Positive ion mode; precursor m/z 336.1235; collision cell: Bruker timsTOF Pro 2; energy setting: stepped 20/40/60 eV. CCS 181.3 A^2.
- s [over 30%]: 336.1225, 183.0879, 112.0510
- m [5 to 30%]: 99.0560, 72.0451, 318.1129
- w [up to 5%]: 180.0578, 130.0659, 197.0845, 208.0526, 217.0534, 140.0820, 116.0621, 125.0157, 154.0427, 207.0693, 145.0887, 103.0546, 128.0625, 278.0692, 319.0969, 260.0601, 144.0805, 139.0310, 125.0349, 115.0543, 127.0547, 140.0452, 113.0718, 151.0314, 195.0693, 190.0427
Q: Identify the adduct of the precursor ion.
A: [M+H]+
Q: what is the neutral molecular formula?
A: C15H18ClN5O2
Q: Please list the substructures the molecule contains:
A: amide, secondary amine, benzene ring, piperazine, aryl chloride
Q: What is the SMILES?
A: Cn1cnn(CC(=O)N2CCNCC2c2cccc(Cl)c2)c1=O
Q: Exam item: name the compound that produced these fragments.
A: 1-{2-[2-(3-chlorophenyl)piperazin-1-yl]-2-oxoethyl}-4-methyl-4,5-dihydro-1H-1,2,4-triazol-5-one
